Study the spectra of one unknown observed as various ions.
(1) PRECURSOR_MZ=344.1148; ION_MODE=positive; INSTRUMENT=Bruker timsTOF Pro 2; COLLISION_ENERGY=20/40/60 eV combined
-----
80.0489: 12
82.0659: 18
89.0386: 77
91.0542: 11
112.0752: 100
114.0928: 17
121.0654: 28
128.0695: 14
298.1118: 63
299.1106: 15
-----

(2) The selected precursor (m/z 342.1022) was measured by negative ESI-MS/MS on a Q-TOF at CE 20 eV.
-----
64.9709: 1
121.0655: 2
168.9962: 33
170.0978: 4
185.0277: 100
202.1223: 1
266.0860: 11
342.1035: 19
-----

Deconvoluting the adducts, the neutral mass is 343.1075 from 344.1148 as [M+H]+, 343.1095 from 342.1022 as [M-H]-.
formula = C15H21NO6S
fragments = from the [M+H]+ precursor, 298.1118 C14H20NO4S+; 121.0654 C8H9O+; 112.0752 C6H10NO+; 89.0386 C7H5+; 82.0659 C5H8N+
smiles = COCc1cccc(S(=O)(=O)N2CCCC2(COC)C(=O)O)c1
name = 2-(methoxymethyl)-1-[3-(methoxymethyl)benzenesulfonyl]pyrrolidine-2-carboxylic acid
